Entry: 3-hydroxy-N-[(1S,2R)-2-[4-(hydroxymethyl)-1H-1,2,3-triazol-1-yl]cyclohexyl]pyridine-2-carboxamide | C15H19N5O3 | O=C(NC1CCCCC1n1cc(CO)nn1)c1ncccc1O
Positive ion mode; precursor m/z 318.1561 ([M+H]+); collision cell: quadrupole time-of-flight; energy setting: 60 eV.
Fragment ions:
98.0967 100 C6H12N+
94.0289 72 C5H4NO+
81.0700 43 C6H9+
79.0545 25 C6H7+
77.0384 7 C6H5+
134.0967 6
Collision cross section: 172.4
